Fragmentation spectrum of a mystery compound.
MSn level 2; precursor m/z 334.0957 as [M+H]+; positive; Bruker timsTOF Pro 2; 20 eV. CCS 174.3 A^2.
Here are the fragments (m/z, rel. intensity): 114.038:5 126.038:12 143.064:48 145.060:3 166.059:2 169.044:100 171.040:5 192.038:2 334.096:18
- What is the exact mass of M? 333.0871
- Which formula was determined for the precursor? C12H15F3N5OS+
- Give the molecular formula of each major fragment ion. 169.044 C7H9N2OS+; 126.038 C6H8NS+; 114.038 C5H8NS+
- Any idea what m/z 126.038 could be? C6H8NS+
- Neutral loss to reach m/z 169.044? C5H6F3N3
- Which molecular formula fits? C12H14F3N5OS
- Hydrogen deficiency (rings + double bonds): 7
- Which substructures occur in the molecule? urea, pyrazole, thiazole, trifluoromethyl
- What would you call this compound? 3-[2-(5-methyl-1,3-thiazol-2-yl)ethyl]-1-[1-(2,2,2-trifluoroethyl)-1H-pyrazol-4-yl]urea
- Identify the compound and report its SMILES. Cc1cnc(CCNC(=O)Nc2cnn(CC(F)(F)F)c2)s1
